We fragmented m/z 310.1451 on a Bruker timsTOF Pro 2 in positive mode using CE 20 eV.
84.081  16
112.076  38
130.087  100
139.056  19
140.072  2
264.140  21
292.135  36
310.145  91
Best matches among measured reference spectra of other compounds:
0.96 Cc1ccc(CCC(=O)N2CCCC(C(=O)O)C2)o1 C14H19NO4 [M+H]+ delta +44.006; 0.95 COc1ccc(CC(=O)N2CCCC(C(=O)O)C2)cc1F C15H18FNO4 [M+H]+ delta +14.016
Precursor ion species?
[M+H]+
Determine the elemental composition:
C16H20FNO4
What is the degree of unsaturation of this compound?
7
Structural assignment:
COc1ccc(CCC(=O)N2CCCC(C(=O)O)C2)cc1F
